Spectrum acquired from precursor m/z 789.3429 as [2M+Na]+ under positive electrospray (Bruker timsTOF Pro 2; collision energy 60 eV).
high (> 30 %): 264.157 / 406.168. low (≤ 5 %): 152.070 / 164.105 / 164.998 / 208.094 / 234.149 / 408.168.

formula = C19H29NO5S
fragments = 264.157 C13H23NNaO3+, 208.094 C9H15NNaO3+
groups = amide; sulfone; alcohol; benzene ring
smiles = C(C)(C)(C)CC(CO)NC(=O)C1(S(=O)(=O)c2ccccc2)CCOCC1
